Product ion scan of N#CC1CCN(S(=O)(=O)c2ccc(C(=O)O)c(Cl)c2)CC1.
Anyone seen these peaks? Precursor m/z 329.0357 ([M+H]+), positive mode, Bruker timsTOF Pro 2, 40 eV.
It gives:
strong (>30%): 83.073 [C5H9N+] 99.000 109.077 [C6H9N2+] 154.990 [C7H4ClO2+] 247.063
medium (5-30%): 82.067 [C5H8N+] 92.049 [C6H6N+] 136.980 [C7H2ClO+] 138.996 [C5H3N2OS+] 172.999 182.996 311.025 [C13H12ClN2O3S+]
weak (<5%): 73.007 [C6H+] 110.998 [C6H4Cl+] 131.063 [C5H11N2S+]
